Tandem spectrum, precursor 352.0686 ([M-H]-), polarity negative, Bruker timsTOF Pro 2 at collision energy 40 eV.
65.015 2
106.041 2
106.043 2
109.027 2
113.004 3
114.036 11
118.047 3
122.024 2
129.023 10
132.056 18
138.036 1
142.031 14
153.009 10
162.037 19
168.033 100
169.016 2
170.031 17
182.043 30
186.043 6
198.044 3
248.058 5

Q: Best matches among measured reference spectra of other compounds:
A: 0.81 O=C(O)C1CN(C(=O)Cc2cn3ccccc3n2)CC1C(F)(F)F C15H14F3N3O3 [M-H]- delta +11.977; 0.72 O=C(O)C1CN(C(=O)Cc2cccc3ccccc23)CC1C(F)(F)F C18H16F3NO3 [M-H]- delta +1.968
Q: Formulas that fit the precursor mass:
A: C14H19ClF2NO3P (-0.1 ppm), C13H15ClF3N3O3 (+1.3 ppm), C11H20ClN5O2S2 (+3.3 ppm); 107 CHNOPSFCl formulas within 10 ppm
Q: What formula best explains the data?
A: C13H15ClF3N3O3
Q: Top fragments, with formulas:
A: 182.043 C6H7F3NO2-, 168.033 C7H7ClN3-, 162.037 C6H6F2NO2-, 142.031 C6H5FNO2-, 132.056 C7H6N3-
Q: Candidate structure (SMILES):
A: Cc1nn(CC(=O)N2CC(C(=O)O)C(C(F)(F)F)C2)c(C)c1Cl
Q: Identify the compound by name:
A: (3S,4S)-1-[2-(4-chloro-3,5-dimethyl-1H-pyrazol-1-yl)acetyl]-4-(trifluoromethyl)pyrrolidine-3-carboxylic acid
